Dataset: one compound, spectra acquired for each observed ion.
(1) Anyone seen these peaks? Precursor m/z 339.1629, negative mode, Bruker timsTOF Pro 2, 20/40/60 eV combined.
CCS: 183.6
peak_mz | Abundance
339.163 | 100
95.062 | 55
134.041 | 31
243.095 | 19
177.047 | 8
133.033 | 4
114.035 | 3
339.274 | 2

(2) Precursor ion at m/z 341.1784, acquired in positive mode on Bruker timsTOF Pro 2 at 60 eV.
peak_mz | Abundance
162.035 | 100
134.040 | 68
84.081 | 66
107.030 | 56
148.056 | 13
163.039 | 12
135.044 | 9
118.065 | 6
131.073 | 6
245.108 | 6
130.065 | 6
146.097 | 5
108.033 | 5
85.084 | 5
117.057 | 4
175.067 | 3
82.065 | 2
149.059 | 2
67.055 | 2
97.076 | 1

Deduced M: 340.1702 from 339.1629 as [M-H]-; 340.1711 from 341.1784 as [M+H]+.
Formula: C19H21FN4O
Fragments: from the [M+H]+ precursor, 245.108 C14H14FN2O+; 162.035 C9H5FNO+; 134.040 C8H5FN+; 118.065 C8H8N+; 84.081 C5H10N+
Smiles: Cc1cc(C)n(CC2CCCN2C(=O)c2cc3cc(F)ccc3[nH]2)n1
